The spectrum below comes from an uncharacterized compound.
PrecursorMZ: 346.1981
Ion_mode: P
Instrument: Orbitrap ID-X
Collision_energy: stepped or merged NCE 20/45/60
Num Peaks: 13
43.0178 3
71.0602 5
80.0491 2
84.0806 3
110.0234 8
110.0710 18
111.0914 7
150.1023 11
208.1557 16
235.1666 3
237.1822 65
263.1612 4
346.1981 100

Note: [M+H]+ assumed; M = 346.1981 - 1.0073 = 345.1908 Da.
At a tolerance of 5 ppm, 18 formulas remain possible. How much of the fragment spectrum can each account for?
C13H27ClF3N5 +0.3 ppm, 52%
C16H23N7O2 -1.4 ppm, 100%
C18H26F3NO2 -2.1 ppm, 60%
C13H24FN7O3 -4.8 ppm, 97%
C16H23N7O2 explains the most fragment signal, so it is taken as the formula (-1.4 ppm, 9 rings plus double bonds).
Top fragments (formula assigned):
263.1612 C12H19N6O+, loss of C4H5NO
237.1822 C11H21N6+, loss of C5H3NO2
208.1557 C10H18N5+, loss of C6H6N2O2
110.0234 C5H4NO2+, loss of C11H20N6
Substructure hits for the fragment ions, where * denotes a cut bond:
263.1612 *C(=O)NCc1nc(N(C)C)nc(N2CCCCC2)n1
237.1822 *NCc1nc(N(C)C)nc(N2CCCCC2)n1
208.1557 *c1nc(N(C)C)nc(N2CCCCC2)n1
110.0234 *C(=O)c1cnoc1C
Structure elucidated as Cc1oncc1C(=O)NCc1nc(N(C)C)nc(N2CCCCC2)n1; its formula is C16H23N7O2.
